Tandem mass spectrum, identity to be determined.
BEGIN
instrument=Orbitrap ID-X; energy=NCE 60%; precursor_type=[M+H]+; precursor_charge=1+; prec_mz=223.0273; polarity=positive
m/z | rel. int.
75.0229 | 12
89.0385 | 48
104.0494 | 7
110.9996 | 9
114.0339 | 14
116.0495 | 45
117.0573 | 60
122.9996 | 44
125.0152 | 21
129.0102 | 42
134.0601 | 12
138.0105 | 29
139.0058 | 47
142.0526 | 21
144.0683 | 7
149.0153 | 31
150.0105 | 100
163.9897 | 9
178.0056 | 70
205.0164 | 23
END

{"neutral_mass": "222.0196", "precursor_ion": "C10H8ClN2O2+", "neutral_losses": "H2O (water) to 205.0164", "diagnostic_ions": "125.0152 = chlorobenzyl", "formula": "C10H7ClN2O2", "rdbe": "8", "smiles": "O=C(O)c1cn[nH]c1-c1ccccc1Cl"}
